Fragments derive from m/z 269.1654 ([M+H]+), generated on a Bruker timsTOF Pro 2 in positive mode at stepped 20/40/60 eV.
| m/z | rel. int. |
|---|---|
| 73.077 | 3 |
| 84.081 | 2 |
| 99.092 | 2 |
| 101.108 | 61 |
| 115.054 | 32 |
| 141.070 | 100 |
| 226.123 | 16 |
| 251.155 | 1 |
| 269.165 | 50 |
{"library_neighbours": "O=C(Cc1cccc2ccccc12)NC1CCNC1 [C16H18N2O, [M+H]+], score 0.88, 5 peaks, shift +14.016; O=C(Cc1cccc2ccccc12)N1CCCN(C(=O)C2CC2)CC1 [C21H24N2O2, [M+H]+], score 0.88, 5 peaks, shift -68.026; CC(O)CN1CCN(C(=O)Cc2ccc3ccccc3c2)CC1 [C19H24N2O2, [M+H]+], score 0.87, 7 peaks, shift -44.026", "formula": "C17H20N2O", "rdbe": "9", "groups": "amide, secondary amine, benzene ring", "smiles": "O=C(Cc1cccc2ccccc12)N1CCCNCC1"}
